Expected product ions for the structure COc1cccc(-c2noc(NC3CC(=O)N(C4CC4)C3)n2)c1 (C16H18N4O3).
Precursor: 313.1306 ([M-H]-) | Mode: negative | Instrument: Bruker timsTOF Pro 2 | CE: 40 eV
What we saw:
# mz,RA (%),ion
104.037,51,
118.031,28,
119.050,3,
132.033,79,C7H4N2O-
147.057,11,C8H7N2O-
164.083,19,C8H10N3O-
175.039,56,
190.062,100,C9H8N3O2-
CCS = 181.6
